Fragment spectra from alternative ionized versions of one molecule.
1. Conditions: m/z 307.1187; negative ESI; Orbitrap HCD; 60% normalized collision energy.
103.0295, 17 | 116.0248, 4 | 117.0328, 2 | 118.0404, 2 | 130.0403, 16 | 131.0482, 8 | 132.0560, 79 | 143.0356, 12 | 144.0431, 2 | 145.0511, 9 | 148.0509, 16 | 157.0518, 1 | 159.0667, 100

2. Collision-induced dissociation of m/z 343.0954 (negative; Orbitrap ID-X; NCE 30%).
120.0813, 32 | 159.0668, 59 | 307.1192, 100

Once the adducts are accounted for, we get 308.1260 from 307.1187 as [M-H]-; 308.1260 from 343.0954 as [M+Cl]-.
formula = C17H16N4O2
fragments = from the [M-H]- precursor, 159.0667 C8H7N4-; 145.0511 C7H5N4-; 143.0356 C7H3N4-; 132.0560 C7H6N3-; 130.0403 C7H4N3-
smiles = OC(CNc1ncnc2ncccc12)c1ccc2c(c1)CCO2
